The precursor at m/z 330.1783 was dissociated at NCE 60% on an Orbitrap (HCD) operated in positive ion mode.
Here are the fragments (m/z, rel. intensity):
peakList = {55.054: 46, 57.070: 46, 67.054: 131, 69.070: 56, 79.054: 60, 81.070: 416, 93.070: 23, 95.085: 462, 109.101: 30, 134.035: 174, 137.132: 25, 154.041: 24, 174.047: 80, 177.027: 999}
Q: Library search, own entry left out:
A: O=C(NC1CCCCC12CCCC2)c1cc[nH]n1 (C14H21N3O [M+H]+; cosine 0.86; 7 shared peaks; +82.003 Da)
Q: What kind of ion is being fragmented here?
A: [M+H]+
Q: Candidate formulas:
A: C10H24FN5O6 (-0.1 ppm), C16H22F3N3O (-1.4 ppm), C18H26ClF2N (-3.5 ppm); 16 CHNOPSFCl formulas within 5 ppm
Q: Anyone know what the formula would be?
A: C16H22F3N3O
Q: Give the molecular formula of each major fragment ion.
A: 177.027 C6H4F3N2O+; 174.047 C6H6F2N3O+; 134.035 C6H4N3O+; 95.085 C7H11+; 81.070 C6H9+; 79.054 C6H7+; 69.070 C5H9+; 67.054 C5H7+
Q: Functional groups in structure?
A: amide; pyrrolidine; pyrazole; trifluoromethyl
Q: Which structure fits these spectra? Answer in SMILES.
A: Cn1ncc(C(=O)N2CC3(C)CC2CC(C)(C)C3)c1C(F)(F)F
Q: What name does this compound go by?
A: 1,3,3-trimethyl-6-[1-methyl-5-(trifluoromethyl)-1H-pyrazole-4-carbonyl]-6-azabicyclo[3.2.1]octane
